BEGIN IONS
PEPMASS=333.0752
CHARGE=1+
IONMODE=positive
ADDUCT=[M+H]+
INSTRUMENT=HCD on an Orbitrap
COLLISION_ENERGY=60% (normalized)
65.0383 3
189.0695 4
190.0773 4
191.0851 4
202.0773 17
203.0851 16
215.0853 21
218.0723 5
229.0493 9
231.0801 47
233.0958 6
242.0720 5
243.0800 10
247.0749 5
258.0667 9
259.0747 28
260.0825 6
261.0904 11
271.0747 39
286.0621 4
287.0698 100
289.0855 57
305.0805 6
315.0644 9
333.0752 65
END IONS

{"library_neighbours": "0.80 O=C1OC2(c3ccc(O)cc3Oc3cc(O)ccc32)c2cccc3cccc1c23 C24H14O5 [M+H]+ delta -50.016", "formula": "C20H12O5", "precursor_ion": "C20H13O5+", "neutral_losses": "CO2 (carbon dioxide) to 289.0855, CH2O2 (formic acid (or H2O + CO)) to 287.0698", "class": "1-benzopyrans", "smiles": "O=C1OC2(c3ccc(O)cc3Oc3cc(O)ccc32)c2ccccc21", "name": "fluorescein"}
